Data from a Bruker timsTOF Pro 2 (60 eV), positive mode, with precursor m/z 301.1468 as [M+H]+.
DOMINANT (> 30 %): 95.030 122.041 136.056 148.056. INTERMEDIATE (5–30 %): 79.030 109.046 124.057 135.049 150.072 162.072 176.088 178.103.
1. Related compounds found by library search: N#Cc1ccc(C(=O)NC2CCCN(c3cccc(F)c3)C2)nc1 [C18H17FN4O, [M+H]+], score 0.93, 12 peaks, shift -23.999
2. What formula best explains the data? C16H17FN4O
3. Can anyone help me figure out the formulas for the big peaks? 150.072 C9H9FN+; 148.056 C9H7FN+; 136.056 C8H7FN+; 135.049 C8H6FN+; 124.057 C7H7FN+; 122.041 C7H5FN+; 109.046 C7H6F+; 95.030 C6H4F+
4. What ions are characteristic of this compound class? 109.046 = fluorobenzyl
5. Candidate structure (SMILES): O=C(NC1CCCN(c2cccc(F)c2)C1)c1cnccn1
